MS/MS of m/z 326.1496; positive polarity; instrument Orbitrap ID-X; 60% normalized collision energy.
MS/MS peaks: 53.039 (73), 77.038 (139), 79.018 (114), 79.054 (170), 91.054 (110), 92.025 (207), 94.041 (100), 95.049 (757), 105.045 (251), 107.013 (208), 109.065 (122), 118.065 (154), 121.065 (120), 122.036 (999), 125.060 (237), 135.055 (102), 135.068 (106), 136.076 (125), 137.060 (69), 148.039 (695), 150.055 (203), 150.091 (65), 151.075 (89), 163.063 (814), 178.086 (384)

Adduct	[M+H]+
Neutral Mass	325.1426
Precursor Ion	C18H20N3O3+
Fragments	178.086 C10H12NO2+, 163.063 C9H9NO2+, 122.036 C7H6O2+, 105.045 C6H5N2+, 95.049 C6H7O+
Formula	C18H19N3O3
Rdbe	11
Groups	methoxy; nitrile; benzene ring; pyridine
Smiles	COc1ccc(C(C)=Nn2c(C)cc(C)c(C#N)c2=O)c(OC)c1
Name	1-{[(1E)-1-(2,4-dimethoxyphenyl)ethylidene]amino}-4,6-dimethyl-2-oxo-1,2-dihydropyridine-3-carbonitrile
